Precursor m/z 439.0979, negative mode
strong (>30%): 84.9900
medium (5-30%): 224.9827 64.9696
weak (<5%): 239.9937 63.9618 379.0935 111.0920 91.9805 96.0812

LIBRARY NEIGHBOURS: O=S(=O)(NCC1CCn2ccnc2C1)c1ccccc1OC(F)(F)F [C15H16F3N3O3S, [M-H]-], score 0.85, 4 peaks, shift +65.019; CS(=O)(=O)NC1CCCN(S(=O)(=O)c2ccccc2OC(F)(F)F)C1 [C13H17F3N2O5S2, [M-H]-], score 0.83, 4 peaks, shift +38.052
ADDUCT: [M-H]-
CANDIDATE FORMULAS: C17H23F3N2O4S2 (+0.1 ppm), C11H20ClF3N6O7 (+4.0 ppm), C14H17ClN10O5 (-4.6 ppm); 158 CHNOPSFCl formulas within 5 ppm
FORMULA: C17H23F3N2O4S2
SMILES: O=S(=O)(NCC1(N2CCSCC2)CCOCC1)c1ccccc1OC(F)(F)F
INSTRUMENT: Orbitrap ID-X
COLLISION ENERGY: 60% (normalized)
